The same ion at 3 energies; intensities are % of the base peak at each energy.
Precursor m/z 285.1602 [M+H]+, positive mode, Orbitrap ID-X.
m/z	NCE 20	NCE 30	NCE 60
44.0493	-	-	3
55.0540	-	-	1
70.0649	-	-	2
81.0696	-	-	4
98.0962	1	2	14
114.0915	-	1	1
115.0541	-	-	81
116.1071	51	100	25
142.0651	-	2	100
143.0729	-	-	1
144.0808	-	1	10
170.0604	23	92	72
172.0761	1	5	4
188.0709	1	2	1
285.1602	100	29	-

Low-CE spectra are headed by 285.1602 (C17H21N2O2+); high-CE spectra are headed by 142.0651 (C10H8N+).
FRAGMENTS	170.0604 C11H8NO+; 142.0651 C10H8N+; 116.1071 C6H14NO+; 98.0962 C6H12N+
FORMULA	C17H20N2O2
SMILES	Cc1c(C(=O)N2CCCCC2CO)cnc2ccccc12
